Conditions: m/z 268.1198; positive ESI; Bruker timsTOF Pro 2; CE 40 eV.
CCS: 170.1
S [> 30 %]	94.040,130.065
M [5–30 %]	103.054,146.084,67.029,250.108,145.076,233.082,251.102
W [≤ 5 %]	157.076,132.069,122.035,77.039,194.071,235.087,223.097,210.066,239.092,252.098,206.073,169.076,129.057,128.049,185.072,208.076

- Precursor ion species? [M+H]+
- Formula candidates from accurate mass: C14H13N5O (+1.9 ppm), C11H14FN5O2 (-2.4 ppm), C13H17NO5 (+6.9 ppm), C9H19FN3O3P (-8.5 ppm); 15 CHNOPSFCl formulas within 10 ppm
- Write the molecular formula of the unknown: C14H13N5O
- Loss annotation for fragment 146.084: C5H4N3O
- Putative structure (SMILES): Cc1cc2cc(NC(=O)c3nccnc3N)ccc2[nH]1
